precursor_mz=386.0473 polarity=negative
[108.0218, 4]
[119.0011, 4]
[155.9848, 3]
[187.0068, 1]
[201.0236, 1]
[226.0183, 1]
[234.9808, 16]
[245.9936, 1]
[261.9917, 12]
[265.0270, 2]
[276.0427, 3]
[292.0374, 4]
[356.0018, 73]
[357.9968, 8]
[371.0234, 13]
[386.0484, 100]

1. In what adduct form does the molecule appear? [M-H]-
2. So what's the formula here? C16H18ClNO6S
3. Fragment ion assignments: 371.0234 C15H14ClNO6S-; 356.0018 C14H11ClNO6S-
4. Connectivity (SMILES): COc1ccc(OC)cc1S(=O)(=O)Nc1cc(OC)c(Cl)cc1OC
5. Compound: N-(4-chloro-2,5-dimethoxyphenyl)-2,5-dimethoxybenzene-1-sulfonamide
6. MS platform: Bruker timsTOF Pro 2
7. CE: 20/40/60 eV combined
8. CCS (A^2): 183.2
